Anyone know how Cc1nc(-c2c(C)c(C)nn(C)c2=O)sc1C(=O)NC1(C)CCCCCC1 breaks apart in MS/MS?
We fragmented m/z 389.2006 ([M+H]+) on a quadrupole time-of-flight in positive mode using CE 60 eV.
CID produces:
136.0221(53), 138.0374(70), 162.0356(45), 164.0169(74), 164.0824(1000), 165.0731(147), 179.0641(40), 181.0435(52), 205.0437(58), 207.0229(58), 207.0595(248), 234.0697(274), 236.0856(449), 250.0655(125), 262.0657(230), 279.0918(434)
